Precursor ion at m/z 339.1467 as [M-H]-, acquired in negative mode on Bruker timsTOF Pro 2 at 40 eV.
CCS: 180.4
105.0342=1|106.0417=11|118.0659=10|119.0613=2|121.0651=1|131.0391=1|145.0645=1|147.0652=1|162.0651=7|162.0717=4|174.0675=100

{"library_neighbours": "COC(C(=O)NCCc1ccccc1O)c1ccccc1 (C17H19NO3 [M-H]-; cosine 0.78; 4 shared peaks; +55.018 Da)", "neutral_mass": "340.1535", "candidate_formulas": "C17H28Cl2F2 (+1.1 ppm), C18H20N4O3 (+1.3 ppm), C16H22F2N4S (+1.9 ppm), C12H25ClN4O5 (+7.7 ppm); 51 CHNOPSFCl formulas within 10 ppm", "formula": "C18H20N4O3", "groups": "amide, methoxy, benzene ring, pyrazole, pyrimidine", "smiles": "COc1ccccc1CC(=O)NCc1c(C)nc2cc(=O)[nH]n2c1C"}
